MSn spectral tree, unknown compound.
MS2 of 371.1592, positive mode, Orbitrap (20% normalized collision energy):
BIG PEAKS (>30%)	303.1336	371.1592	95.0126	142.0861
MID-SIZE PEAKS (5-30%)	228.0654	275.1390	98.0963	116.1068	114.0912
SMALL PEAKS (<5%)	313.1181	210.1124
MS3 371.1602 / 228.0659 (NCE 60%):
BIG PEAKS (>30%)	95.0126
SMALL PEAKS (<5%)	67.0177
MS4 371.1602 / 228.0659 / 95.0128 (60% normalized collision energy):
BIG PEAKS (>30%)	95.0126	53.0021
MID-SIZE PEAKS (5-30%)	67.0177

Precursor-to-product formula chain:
C20H23N2O5+, minus C7H13NO2 gives C13H10NO3+, minus C8H7NO gives C5H3O2+
{"adduct": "[M+H]+", "formula": "C20H22N2O5", "smiles": "c1coc(C(=O)N2CC(C(=O)N3CC(C)OC(C)C3)Oc3ccccc32)c1"}
